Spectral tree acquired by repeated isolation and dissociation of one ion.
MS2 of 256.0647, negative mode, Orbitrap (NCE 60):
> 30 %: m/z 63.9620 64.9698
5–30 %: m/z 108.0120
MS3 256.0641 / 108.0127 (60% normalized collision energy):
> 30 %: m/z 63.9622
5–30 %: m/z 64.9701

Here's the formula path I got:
C11H14NO4S-, minus C9H8O2 gives C2H6NO2S-
- Identify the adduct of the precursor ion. [M-H]-
- Chemical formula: C11H15NO4S
- Best-matching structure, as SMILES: Cc1cc(C(=O)O)cc(S(=O)(=O)N(C)C)c1C
